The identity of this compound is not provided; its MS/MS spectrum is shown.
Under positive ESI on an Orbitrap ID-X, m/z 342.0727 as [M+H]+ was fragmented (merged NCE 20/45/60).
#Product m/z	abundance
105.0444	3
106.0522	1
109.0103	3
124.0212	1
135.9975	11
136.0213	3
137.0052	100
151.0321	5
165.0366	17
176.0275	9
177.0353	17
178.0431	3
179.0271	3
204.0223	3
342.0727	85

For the [M+H]+ case the neutral comes to 342.0727 - 1.0073 = 341.0654 Da.
Formula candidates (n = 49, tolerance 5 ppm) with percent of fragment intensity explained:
C17H15N3OS2 -0.7 ppm, 100%
C11H14F3N3O4S -0.8 ppm, 100%
C14H13F2N3O3S +2.5 ppm, 100%
C14H16FN3O2S2 -4.0 ppm, 100%
Result: C17H15N3OS2 (-0.7 ppm, RDBE 12). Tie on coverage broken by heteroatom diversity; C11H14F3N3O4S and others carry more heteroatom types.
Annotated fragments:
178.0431 C8H8N3S+, loss of C9H8OS
177.0353 C8H7N3S+, loss of C9H9OS
176.0275 C8H6N3S+, loss of C9H10OS
165.0366 C9H9OS+, loss of C8H7N3S
137.0052 C7H5OS+, loss of C10H11N3S
109.0103 C6H5S+, loss of C11H11N3OS
Structural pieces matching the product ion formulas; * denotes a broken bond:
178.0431 *Nc1nc(-c2cccnc2)cs1
177.0353 *Nc1nc(-c2cccnc2)cs1
176.0275 *Nc1nc(-c2cccnc2)cs1
165.0366 *C(=O)c1ccc(SCC)cc1
Answer: C17H15N3OS2, CCSc1ccc(C(=O)Nc2nc(-c3cccnc3)cs2)cc1
